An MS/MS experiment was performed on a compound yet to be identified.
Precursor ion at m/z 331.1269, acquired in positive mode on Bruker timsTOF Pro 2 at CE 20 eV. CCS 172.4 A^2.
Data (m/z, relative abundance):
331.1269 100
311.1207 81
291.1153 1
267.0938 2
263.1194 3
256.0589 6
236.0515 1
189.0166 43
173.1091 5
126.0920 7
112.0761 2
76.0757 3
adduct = [M+H]+
formula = C15H17F3N2O3
name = (4aS,7aR)-6-[2-(difluoromethoxy)-4-fluorobenzoyl]-4-methyl-octahydropyrrolo[3,4-b][1,4]oxazine
smiles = CN1CCOC2CN(C(=O)c3ccc(F)cc3OC(F)F)CC21
